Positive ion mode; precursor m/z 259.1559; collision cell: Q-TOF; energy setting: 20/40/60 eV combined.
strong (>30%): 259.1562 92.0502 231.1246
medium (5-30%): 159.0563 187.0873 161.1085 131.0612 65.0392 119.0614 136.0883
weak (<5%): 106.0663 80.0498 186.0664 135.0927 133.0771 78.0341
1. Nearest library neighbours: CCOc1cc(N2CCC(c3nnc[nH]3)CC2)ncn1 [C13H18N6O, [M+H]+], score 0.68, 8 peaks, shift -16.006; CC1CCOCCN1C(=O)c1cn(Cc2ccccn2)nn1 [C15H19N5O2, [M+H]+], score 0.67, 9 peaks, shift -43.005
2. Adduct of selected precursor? [M+H]+
3. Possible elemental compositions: C6H20ClFN8 (+1.1 ppm), C14H18N4O (+2.2 ppm), C7H15FN10 (+8.2 ppm); 10 CHNOPSFCl formulas within 10 ppm
4. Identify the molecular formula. C14H18N4O
5. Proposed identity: 6-ethoxy-N-ethyl-N-[(pyridin-2-yl)methyl]pyrimidin-4-amine
6. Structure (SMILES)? CCOc1cc(N(CC)Cc2ccccn2)ncn1
